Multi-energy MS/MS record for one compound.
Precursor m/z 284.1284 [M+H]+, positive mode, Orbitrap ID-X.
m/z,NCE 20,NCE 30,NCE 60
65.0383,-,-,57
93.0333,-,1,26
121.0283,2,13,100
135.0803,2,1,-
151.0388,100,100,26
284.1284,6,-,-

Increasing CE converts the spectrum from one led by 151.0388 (C8H7O3+) to one led by 121.0283 (C7H5O2+).
Major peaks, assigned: 151.0388 C8H7O3+, 121.0283 C7H5O2+, 93.0333 C6H5O+, 65.0383 C5H5+
Which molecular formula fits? C17H17NO3
Proposed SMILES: O=C(NC1(c2ccccc2)CC1)c1occ2c1CCOC2
